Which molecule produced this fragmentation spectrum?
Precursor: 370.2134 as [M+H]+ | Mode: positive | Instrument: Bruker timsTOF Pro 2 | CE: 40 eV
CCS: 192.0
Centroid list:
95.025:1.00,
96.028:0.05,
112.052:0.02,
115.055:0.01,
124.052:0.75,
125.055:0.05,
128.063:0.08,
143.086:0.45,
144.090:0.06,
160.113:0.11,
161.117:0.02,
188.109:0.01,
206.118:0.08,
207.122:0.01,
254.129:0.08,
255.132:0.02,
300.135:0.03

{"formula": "C21H27N3O3", "smiles": "CCC(CC)n1nccc1C(=O)N1CCC(C(=O)O)(c2ccccc2)CC1"}
